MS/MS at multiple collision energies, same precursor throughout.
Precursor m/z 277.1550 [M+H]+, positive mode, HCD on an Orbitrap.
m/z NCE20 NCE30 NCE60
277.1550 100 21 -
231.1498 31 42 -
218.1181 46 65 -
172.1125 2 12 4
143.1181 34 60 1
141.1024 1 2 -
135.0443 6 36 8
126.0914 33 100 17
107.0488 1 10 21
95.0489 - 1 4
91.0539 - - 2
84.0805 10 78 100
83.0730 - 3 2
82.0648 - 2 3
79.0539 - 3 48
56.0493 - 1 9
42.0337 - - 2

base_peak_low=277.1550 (C15H21N2O3+); base_peak_high=84.0805 (C5H10N+)
FORMULA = C15H20N2O3
SMILES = CC(=O)NC1CCCN(C(C(=O)O)c2ccccc2)C1
NAME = 2-(3-acetamidopiperidin-1-yl)-2-phenylacetic acid
